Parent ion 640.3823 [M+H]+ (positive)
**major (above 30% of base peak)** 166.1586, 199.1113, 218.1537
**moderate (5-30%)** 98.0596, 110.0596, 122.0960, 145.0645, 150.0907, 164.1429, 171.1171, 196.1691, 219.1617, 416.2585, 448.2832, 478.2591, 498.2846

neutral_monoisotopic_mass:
639.3771
Elemental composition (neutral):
C37H53NO8
Looking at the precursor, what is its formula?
C37H54NO8+
Product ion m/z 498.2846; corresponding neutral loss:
C8H14O2
What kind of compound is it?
Milbemycins
Which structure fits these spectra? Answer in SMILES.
CON=C1CC2(CC3CC(CC=C(C)CC(C)C=CC=C4COC5C(O)C(C)=CC(C(=O)O3)C45O)O2)OC(C(C)=CC(C)C)C1C
Chemical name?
Moxidectin
Which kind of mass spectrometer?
Orbitrap ID-X
Energy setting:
15% (normalized)
